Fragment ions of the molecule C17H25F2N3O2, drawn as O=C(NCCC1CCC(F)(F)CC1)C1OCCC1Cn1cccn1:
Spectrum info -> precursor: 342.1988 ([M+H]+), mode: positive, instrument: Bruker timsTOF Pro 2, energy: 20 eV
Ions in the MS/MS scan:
{"data": {"83.050": [3, "C5H7O+"],"151.087": 11,"179.082": [18, "C9H11N2O2+"],"254.156": [3, "C14H21FNO2+"],"274.162": [100, "C14H22F2NO2+"],"322.193": [2, "C17H25FN3O2+"],"342.199": [64, "C17H26F2N3O2+"]}}
